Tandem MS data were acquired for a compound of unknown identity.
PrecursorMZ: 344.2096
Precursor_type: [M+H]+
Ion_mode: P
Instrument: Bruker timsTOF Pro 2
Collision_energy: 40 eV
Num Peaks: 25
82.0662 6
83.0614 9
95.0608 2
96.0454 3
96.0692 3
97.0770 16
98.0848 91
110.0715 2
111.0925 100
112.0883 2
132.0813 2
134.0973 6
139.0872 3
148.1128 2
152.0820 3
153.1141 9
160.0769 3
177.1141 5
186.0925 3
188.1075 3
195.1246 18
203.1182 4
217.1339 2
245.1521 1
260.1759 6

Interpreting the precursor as [M+H]+ gives M = 344.2096 - 1.0073, i.e. 343.2023 Da.
Of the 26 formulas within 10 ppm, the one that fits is C18H25N5O2 (+4.4 ppm, RDBE 9).
Breaking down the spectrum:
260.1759 C15H22N3O+, loss of C3H4N2O
195.1246 C9H15N4O+, loss of C9H11NO
153.1141 C7H13N4+, loss of C11H13NO2
134.0973 C9H12N+, loss of C9H14N4O2
111.0925 C6H11N2+, loss of C12H15N3O2
98.0848 C5H10N2+, loss of C13H16N3O2
97.0770 C5H9N2+, loss of C13H17N3O2
83.0614 C4H7N2+, loss of C14H19N3O2
82.0662 C5H8N+, loss of C13H18N4O2
Bond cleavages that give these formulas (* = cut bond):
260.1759 *CN1CCN(CC(=O)Nc2c(C)cccc2C)CC1
195.1246 *CN1CCN(Cc2noc(C)n2)CC1
111.0925 *CN1CCN(C*)CC1
83.0614 *N1CCN(*)CC1
Correct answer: Cc1nc(CN2CCN(CC(=O)Nc3c(C)cccc3C)CC2)no1 with formula C18H25N5O2
